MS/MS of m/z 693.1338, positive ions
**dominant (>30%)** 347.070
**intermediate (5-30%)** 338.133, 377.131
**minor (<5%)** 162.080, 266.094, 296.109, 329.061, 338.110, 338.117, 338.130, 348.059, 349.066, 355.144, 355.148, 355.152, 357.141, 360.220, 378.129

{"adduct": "[2M+H]+", "neutral_mass": "346.0623", "formula": "C16H14N2O5S", "fragments": "162.080 C9H10N2O+", "smiles": "O=C1CCc2cc(NS(=O)(=O)c3ccc(C(=O)O)cc3)ccc2N1", "instrument": "Bruker timsTOF Pro 2", "collision_energy": "40 eV", "ccs": "257.8"}
